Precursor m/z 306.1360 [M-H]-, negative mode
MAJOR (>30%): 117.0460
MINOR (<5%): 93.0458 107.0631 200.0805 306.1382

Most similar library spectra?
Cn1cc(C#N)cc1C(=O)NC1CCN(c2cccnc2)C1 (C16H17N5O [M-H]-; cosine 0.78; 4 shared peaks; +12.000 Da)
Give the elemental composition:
C17H17N5O
Precursor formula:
C17H16N5O-
Which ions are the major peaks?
117.0460 C7H5N2-, 107.0631 C6H7N2-, 93.0458 C5H5N2-
Lost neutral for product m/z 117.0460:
C10H11N3O
Degrees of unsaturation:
12
What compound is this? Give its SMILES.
Cc1nc(C(=O)NC2CCN(c3cccnc3)C2)ccc1C#N
Instrument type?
Bruker timsTOF Pro 2
Which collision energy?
40 eV
CCS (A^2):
181.9
